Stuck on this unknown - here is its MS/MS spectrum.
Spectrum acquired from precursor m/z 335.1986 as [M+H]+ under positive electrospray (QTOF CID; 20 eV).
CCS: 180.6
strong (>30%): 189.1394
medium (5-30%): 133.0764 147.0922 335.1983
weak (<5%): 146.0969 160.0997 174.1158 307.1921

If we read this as [M+H]+, the neutral should be 335.1986 - 1.0073 = 334.1913 Da.
28 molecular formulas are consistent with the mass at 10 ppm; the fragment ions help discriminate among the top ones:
C16H23FN6O -1.2 ppm, 98%
C19H22N6 +2.2 ppm, 100%
C18H27ClN4 -3.3 ppm, 98%
C18H26N2O4 +6.2 ppm, 100%
C16H26N6S -7.9 ppm, 98%
Result: C19H22N6 (+2.2 ppm, RDBE 12). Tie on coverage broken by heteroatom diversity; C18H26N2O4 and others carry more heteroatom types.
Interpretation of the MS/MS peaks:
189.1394 C12H17N2+, loss of C7H6N4
147.0922 C9H11N2+, loss of C10H12N4
133.0764 C8H9N2+, loss of C11H14N4
Q: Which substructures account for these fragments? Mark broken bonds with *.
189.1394 *CN1CC(C)CN(C)c2ccccc21
Name: 1,3-dimethyl-5-[(1-phenyl-1H-1,2,3,4-tetrazol-5-yl)methyl]-2,3,4,5-tetrahydro-1H-1,5-benzodiazepine; Formula: C19H22N6; SMILES: CC1CN(C)c2ccccc2N(Cc2nnnn2-c2ccccc2)C1
